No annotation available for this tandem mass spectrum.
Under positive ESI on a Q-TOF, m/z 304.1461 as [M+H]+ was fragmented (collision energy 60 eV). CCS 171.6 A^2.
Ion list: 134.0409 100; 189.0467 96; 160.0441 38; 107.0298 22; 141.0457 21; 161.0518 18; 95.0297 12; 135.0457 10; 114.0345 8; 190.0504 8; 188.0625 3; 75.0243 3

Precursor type [M+H]+; M(neutral) = 304.1461 - 1.0073 = 303.1388 Da.
10 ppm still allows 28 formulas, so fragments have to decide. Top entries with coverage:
C9H18FN9S -0.6 ppm, 42%
C7H20F2N7O2P +1.3 ppm, 42%
C16H18FN3O2 +1.7 ppm, 94%
C9H15F2N9O +6.8 ppm, 81%
With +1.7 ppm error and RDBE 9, C16H18FN3O2 fits the fragments better than the alternatives.
So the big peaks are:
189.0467 C10H6FN2O+, loss of C6H13NO
188.0625 C10H7FN3+, loss of C6H12O2
161.0518 C9H6FN2+, loss of C7H13NO2
160.0441 C9H5FN2+, loss of C7H14NO2
95.0297 C6H4F+, loss of C10H15N3O2
Substructures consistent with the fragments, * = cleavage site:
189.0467 *C(=O)c1ccn(-c2ccc(F)cc2)n1
161.0518 *c1ccn(-c2ccc(F)cc2)n1
160.0441 *c1ccn(-c2ccc(F)cc2)n1
95.0297 *c1ccc(F)cc1
Solution: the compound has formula C16H18FN3O2 and SMILES CC1(NC(=O)c2ccn(-c3ccc(F)cc3)n2)CCCOC1.
